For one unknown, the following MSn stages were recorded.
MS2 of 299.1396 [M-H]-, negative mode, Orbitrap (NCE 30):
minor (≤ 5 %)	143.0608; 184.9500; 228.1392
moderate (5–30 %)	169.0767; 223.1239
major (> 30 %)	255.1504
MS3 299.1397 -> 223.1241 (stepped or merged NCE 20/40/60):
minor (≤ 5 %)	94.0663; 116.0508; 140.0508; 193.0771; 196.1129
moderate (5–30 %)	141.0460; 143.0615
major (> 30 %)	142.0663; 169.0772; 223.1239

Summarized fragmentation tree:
C17H19N2O3- -(C2H4O3)-> C15H15N2-
What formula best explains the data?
C17H20N2O3
Elucidated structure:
COC1CCC(C(=O)O)(n2cc(-c3ccccc3)cn2)CC1
